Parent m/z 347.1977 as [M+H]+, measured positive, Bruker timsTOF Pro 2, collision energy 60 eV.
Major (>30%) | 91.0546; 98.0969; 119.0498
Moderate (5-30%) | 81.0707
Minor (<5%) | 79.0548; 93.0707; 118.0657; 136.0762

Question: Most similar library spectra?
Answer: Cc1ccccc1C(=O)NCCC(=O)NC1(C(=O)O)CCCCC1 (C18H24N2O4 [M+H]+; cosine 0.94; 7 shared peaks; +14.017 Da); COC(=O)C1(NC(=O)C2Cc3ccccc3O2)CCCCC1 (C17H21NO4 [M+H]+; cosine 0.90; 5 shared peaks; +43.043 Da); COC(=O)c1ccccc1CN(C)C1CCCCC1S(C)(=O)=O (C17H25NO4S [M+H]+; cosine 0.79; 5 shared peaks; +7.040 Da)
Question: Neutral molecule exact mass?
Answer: 346.1893
Question: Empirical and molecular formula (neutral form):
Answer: C19H26N2O4
Question: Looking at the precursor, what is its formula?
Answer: C19H27N2O4+
Question: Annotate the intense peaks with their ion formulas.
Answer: 119.0498 C8H7O+; 98.0969 C6H12N+; 91.0546 C7H7+
Question: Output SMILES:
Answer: COC(=O)C1(NC(=O)CCNC(=O)c2ccccc2C)CCCCC1
